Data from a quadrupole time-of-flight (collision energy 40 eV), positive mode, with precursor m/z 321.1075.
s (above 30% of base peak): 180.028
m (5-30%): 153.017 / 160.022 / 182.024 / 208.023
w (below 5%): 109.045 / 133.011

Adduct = [M+H]+
Precursor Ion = C16H18FN2O2S+
Fragments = 208.023 C10H7FNOS+, 180.028 C9H7FNS+, 160.022 C9H6NS+, 109.045 C7H6F+
Formula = C16H17FN2O2S
Name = N-(cyclobutylmethyl)-2-[4-(2-fluorophenyl)-2-oxo-2,3-dihydro-1,3-thiazol-3-yl]acetamide
Smiles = O=C(Cn1c(-c2ccccc2F)csc1=O)NCC1CCC1
